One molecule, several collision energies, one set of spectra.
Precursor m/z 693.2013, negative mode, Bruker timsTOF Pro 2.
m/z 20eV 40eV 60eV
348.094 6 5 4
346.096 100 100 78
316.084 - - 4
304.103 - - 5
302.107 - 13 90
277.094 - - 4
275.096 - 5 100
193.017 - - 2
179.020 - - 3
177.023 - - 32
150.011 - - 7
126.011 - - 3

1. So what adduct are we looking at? [2M-H]-
2. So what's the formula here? C17H18ClN3O3
3. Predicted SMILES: CC1CN(C(=O)c2cnn(-c3ccccc3Cl)c2)CC1(C)C(=O)O
4. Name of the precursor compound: rac-(3R,4R)-1-[1-(2-chlorophenyl)-1H-pyrazole-4-carbonyl]-3,4-dimethylpyrrolidine-3-carboxylic acid
